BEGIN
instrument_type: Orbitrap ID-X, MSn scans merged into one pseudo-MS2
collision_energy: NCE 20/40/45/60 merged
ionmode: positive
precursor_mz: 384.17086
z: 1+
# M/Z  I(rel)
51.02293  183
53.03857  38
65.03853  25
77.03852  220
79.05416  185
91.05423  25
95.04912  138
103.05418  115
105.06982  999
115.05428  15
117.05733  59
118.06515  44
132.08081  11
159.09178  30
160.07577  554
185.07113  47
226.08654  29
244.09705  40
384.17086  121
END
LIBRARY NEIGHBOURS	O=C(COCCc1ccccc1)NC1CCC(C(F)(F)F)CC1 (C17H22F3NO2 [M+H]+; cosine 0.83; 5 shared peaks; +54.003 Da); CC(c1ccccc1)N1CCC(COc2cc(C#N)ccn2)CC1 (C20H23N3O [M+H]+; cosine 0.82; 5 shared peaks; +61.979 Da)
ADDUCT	[M+H]+
NEUTRAL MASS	383.1634
FORMULA	C24H21N3O2
FRAGMENTS	185.07113 C11H9N2O+, 105.06982 C8H9+, 103.05418 C8H7+, 79.05416 C6H7+, 77.03852 C6H5+
GROUPS	amide, benzene ring, pyridine
SMILES	Cc1cc(NC(=O)c2cccn(Cc3ccccc3C)c2=O)c2ccccc2n1
